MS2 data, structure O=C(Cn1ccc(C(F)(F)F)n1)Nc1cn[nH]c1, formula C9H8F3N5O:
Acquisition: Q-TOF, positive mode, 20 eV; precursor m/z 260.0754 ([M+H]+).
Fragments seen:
MZ=149.033 | i=100 | ann=C5H4F3N2+;
MZ=242.066 | i=73 | ann=C9H7F3N5+;
MZ=260.076 | i=59 | ann=C9H9F3N5O+;
MZ=240.070 | i=37 | ann=C9H8F2N5O+;
MZ=96.056 | i=13 | ann=C4H6N3+;
MZ=84.056 | i=9 | ann=C3H6N3+;
MZ=124.052 | i=3 | ann=C5H6N3O+;
MZ=192.068 | i=3 | ann=C8H7FN5+;
MZ=106.040 | i=2 | ann=C5H4N3+;
MZ=81.045 | i=2 | ann=C4H5N2+
